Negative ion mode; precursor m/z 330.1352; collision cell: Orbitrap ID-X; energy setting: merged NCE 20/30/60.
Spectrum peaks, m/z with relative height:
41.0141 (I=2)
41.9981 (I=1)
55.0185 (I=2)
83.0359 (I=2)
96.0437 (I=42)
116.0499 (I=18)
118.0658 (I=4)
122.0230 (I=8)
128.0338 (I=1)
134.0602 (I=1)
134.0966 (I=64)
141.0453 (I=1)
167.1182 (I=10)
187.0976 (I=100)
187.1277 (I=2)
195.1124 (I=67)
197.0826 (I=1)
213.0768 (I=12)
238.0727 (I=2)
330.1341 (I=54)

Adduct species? [M-H]-. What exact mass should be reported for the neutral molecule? 331.1433. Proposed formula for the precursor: C19H16N5O-. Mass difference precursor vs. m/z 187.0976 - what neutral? C9H5NO. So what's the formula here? C19H17N5O. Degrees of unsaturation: 14. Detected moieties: amide, benzene ring, indole. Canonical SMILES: c1c(C(=O)Nc2n[nH]c(CCc3ccccc3)n2)ccc2cc[nH]c12.
